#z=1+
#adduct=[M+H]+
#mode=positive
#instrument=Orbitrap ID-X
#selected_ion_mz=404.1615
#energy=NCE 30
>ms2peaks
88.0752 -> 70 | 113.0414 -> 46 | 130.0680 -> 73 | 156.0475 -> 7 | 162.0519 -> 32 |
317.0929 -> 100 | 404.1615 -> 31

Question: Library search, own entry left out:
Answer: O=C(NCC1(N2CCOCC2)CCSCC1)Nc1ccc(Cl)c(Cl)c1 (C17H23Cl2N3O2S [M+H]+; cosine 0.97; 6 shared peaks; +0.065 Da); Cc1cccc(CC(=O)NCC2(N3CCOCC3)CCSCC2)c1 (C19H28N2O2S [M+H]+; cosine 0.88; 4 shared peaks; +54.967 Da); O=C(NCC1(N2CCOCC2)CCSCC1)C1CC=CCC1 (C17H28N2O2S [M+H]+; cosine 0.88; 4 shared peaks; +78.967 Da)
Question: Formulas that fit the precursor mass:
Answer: C18H24F3N3O2S (+0.2 ppm), C16H27ClN5O3P (+0.5 ppm), C21H18FN7O (-3.6 ppm), C17H29ClF3NO2S (-4.3 ppm); 61 CHNOPSFCl formulas within 5 ppm
Question: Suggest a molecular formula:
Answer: C18H24F3N3O2S
Question: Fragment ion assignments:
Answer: 317.0929 C14H16F3N2OS+; 162.0519 C7H7F3N+; 156.0475 C7H10NOS+; 130.0680 C6H12NS+; 88.0752 C4H10NO+
Question: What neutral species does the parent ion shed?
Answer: C4H9NO (morpholine) to 317.0929
Question: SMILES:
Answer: O=C(NCC1(N2CCOCC2)CCSCC1)Nc1ccccc1C(F)(F)F
